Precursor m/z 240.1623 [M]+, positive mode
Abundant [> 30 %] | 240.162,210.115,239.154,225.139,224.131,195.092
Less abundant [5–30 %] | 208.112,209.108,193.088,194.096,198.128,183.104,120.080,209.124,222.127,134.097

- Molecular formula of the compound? C16H20N2
- So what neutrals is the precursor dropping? CH3 (a methyl radical) to 225.139
- What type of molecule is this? Biphenyls and derivatives
- Detected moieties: aniline nitrogen, benzene ring
- Exam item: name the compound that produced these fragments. 3,3',5,5'-Tetramethylbenzidine
- Can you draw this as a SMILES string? c1c(-c2cc(C)c(N)c(C)c2)cc(C)c(N)c1C
- Instrument: Orbitrap ID-X
- Which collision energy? 60% (normalized)
